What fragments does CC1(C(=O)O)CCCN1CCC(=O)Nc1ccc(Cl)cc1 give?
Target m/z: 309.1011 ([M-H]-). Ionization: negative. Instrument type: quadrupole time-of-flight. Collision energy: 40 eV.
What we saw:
126.011 6
128.071 100
180.022 8
Collision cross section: 254.2
